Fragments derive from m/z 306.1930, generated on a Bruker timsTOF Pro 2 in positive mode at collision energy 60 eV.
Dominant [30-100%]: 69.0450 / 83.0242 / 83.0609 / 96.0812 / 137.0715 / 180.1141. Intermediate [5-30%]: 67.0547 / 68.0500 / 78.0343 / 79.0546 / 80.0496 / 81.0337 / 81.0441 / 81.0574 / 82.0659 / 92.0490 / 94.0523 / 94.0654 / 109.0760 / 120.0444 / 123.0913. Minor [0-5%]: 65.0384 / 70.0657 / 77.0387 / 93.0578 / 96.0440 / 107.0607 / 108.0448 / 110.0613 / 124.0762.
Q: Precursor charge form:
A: [M+H]+
Q: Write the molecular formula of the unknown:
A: C15H23N5O2
Q: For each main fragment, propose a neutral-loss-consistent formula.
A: 137.0715 C7H9N2O+, 96.0812 C6H10N+, 83.0609 C4H7N2+, 83.0242 C3H3N2O+, 69.0450 C3H5N2+
Q: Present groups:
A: tertiary amine; piperidine
Q: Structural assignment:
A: Cc1noc(C2CCN(Cc3nc(C(C)(C)C)no3)CC2)n1
